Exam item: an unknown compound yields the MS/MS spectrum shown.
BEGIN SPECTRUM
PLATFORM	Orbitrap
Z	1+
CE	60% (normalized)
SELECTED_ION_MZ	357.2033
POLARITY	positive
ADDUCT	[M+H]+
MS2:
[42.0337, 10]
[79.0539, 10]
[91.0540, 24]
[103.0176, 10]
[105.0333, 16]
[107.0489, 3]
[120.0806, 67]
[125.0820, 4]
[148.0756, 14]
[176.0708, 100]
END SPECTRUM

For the [M+H]+ case the neutral comes to 357.2033 - 1.0073 = 356.1960 Da.
Formula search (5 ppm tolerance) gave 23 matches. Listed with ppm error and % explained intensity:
C18H24N6O2 -0.1 ppm, 100%
C13H25ClN10 +2.3 ppm, 61%
C15H25FN6O3 -3.4 ppm, 100%
C17H28N2O6 +3.6 ppm, 56%
C16H29N4O3P -4.8 ppm, 100%
Result: C18H24N6O2 (-0.1 ppm, RDBE 10). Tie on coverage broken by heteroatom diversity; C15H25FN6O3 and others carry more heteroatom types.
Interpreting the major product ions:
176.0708 C10H10NO2+, loss of C8H15N5
148.0756 C9H10NO+, loss of C9H15N5O
120.0806 C8H10N+, loss of C10H15N5O2
105.0333 C7H5O+, loss of C11H20N6O; benzoyl
91.0540 C7H7+, loss of C11H18N6O2
Substructure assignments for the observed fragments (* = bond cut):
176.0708 *C(=O)c1ccc(C(=O)N(C)C)cc1
148.0756 *c1ccc(C(=O)N(C)C)cc1
Identity: 4-[4-(5-imino-1-methyl-2,5-dihydro-1H-1,2,4-triazol-3-yl)piperidine-1-carbonyl]-N,N-dimethylbenzamide, C18H24N6O2, structure CN(C)C(=O)c1ccc(C(=O)N2CCC(c3nc(N)n(C)n3)CC2)cc1.
